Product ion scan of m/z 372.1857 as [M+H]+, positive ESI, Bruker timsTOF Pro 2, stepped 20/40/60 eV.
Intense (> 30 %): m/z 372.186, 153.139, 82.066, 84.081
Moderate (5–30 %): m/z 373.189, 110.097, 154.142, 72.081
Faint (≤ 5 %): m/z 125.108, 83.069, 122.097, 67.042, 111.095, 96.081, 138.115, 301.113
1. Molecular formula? C19H25N5OS
2. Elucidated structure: Cc1ccc(NC(=O)c2nnc(CN3CCC(N4CCCC4)C3)s2)cc1
